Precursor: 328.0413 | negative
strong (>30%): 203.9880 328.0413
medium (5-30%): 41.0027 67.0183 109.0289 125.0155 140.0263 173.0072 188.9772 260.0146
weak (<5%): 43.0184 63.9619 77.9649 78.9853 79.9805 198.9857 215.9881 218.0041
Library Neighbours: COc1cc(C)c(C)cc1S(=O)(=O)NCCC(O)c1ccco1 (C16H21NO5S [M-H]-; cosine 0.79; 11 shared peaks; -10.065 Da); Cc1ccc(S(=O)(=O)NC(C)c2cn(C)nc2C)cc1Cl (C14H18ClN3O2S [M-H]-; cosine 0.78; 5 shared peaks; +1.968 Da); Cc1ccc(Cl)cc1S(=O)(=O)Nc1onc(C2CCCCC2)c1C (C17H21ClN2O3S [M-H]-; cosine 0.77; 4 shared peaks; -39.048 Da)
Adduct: [M-H]-
Formula: C14H16ClNO4S
Precursor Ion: C14H15ClNO4S-
Fragments: 260.0146 C10H11ClNO3S-; 109.0289 C6H5O2-; 67.0183 C4H3O-; 63.9619 O2S-; 41.0027 C2HO-
Rdbe: 7
Groups: alcohol; sulfonamide; benzene ring; furan; aryl chloride
Smiles: Cc1c(Cl)cccc1S(=O)(=O)NCCC(O)c1ccco1
Instrument: Orbitrap ID-X
Collision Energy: NCE 20/45/60 merged
